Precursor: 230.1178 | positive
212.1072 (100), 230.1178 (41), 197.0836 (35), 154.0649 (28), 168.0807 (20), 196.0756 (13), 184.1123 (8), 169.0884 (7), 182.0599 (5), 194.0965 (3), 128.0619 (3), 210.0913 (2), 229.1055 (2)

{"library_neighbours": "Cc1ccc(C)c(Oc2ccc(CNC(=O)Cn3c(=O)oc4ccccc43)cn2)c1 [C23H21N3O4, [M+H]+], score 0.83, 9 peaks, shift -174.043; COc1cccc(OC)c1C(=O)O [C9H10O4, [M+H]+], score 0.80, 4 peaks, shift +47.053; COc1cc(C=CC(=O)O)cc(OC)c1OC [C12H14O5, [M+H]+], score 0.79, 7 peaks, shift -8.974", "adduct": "[M+H]+", "formula": "C14H15NO2", "fragments": "212.1072 C14H14NO+, 197.0836 C13H11NO+, 196.0756 C13H10NO+, 168.0807 C12H10N+, 154.0649 C11H8N+", "smiles": "Cc1ccc(-n2c(C)ccc2C)c(C(=O)O)c1", "instrument": "Orbitrap ID-X", "collision_energy": "NCE 20/30/60 merged"}
